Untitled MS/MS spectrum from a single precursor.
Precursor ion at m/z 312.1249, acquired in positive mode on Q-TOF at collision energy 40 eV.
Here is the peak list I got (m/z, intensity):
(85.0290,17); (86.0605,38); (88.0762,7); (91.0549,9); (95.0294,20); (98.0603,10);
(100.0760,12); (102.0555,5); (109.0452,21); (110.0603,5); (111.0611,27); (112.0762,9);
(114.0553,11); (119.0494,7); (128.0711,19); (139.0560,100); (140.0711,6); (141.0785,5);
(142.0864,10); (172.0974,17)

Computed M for [M+H]+: 312.1249 - 1.0073 = 311.1176
Formula: C15H18FNO5, +2.3 ppm, RDBE 7 (one of 36 candidates at 10 ppm).
Proposed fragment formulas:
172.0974 C8H14NO3+, loss of C7H5FO2
139.0560 C8H8FO+, loss of C7H11NO4
128.0711 C6H10NO2+, loss of C9H9FO3
111.0611 C7H8F+, loss of C8H11NO5
109.0452 C7H6F+, loss of C8H13NO5; fluorobenzyl
100.0760 C5H10NO+, loss of C10H9FO4; methylene-morpholinium
95.0294 C6H4F+, loss of C9H15NO5
86.0605 C4H8NO+, loss of C11H11FO4
85.0290 C4H5O2+, loss of C11H14FNO3
Observed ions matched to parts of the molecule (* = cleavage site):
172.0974 *CC1CN(C(=O)C(C)O*)CCO1
139.0560 *C(C)Oc1cccc(F)c1
100.0760 *CC1CN(*)CCO1
95.0294 *c1cccc(F)c1
The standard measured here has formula C15H18FNO5 and structure CC(Oc1cccc(F)c1)C(=O)N1CCOC(CC(=O)O)C1.
